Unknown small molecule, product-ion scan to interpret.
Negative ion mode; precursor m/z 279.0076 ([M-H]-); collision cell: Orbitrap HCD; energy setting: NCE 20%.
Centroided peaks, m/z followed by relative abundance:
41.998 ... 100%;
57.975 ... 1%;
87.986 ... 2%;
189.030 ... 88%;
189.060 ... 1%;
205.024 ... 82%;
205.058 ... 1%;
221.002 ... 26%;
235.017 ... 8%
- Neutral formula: C11H8N2O5S
- What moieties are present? carboxylic acid, thioether, benzene ring
- Give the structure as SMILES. O=C(O)CSc1nnc(-c2ccc3c(c2)OCO3)o1
